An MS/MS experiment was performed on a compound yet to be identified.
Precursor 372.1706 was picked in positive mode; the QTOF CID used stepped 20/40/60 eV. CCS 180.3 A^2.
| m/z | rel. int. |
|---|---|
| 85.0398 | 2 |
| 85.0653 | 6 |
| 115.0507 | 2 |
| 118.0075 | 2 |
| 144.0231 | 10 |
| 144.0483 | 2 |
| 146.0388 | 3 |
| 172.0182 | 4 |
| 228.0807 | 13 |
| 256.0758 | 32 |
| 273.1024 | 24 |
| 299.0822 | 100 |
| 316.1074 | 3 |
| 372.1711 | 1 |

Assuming [M+H]+, subtracting the adduct gives 372.1706 - 1.0073 = 371.1633 Da for the neutral.
Taking C15H25N5O4S from the 69 candidates at 10 ppm (+1.6 ppm error, RDBE 6).
Annotated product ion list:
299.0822 C11H15N4O4S+, loss of C4H11N
273.1024 C10H17N4O3S+, loss of C5H9NO
256.0758 C10H14N3O3S+, loss of C5H12N2O
228.0807 C9H14N3O2S+, loss of C6H12N2O2
144.0231 C4H6N3OS+, loss of C11H20N2O3
85.0653 C5H9O+, loss of C10H17N5O3S
What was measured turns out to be CC(Sc1n[nH]c(=O)n1CC1CCCO1)C(=O)NC(=O)NC(C)(C)C, i.e. C15H25N5O4S.
